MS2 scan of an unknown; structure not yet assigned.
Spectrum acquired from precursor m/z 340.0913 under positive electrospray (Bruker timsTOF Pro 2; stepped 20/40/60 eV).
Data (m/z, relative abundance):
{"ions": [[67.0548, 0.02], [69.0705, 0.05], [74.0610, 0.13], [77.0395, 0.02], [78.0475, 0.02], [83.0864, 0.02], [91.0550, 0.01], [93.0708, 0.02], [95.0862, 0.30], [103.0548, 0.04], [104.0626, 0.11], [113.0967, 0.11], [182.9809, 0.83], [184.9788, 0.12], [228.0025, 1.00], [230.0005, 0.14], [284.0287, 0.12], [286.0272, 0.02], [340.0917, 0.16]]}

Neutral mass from [M+H]+: 340.0913 - 1.0073 = 339.0840 Da.
Elemental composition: C16H22BrNO2, +1.9 ppm, RDBE 6.
How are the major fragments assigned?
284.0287 C12H15BrNO2+, loss of C4H8
228.0025 C9H11BrNO+, loss of C7H12O
182.9809 C8H8Br+, loss of C8H15NO2
95.0862 C7H11+, loss of C9H12BrNO2
74.0610 C3H8NO+, loss of C13H15BrO
Which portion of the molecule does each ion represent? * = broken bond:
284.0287 *OCCC(*)NC(=O)Cc1ccc(C)cc1Br
228.0025 *NC(=O)Cc1ccc(C)cc1Br
182.9809 *Cc1ccc(C)cc1Br
Final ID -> Cc1ccc(CC(=O)NC2CCOC(C)(C)C2)c(Br)c1 | C16H22BrNO2
